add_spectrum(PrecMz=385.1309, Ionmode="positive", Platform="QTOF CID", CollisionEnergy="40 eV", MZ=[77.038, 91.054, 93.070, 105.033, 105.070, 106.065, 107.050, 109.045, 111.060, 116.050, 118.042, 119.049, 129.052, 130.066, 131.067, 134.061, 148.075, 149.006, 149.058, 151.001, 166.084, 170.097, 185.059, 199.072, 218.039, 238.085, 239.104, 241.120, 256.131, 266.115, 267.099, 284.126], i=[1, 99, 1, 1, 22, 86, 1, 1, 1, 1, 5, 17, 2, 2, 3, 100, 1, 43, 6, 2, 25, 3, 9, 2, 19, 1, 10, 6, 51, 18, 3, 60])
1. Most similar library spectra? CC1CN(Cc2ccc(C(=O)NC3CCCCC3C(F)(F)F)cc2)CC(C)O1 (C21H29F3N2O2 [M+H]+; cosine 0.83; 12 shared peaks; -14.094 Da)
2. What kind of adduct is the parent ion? [M+H]+
3. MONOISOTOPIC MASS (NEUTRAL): 384.1232
4. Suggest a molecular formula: C17H19F3N4OS
5. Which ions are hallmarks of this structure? 91.054 = benzyl/tropylium
6. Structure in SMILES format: O=C(NC1CCCC(C(F)(F)F)C1)c1ccc(CSc2nnc[nH]2)cc1
